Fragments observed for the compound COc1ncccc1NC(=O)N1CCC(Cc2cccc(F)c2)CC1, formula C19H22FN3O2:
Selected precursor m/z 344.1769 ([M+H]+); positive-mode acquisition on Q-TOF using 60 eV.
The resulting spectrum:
TALL (> 30 %): 151.051,136.027
MEDIUM (5–30 %): 123.056,119.024,109.045,95.061,92.037,91.030
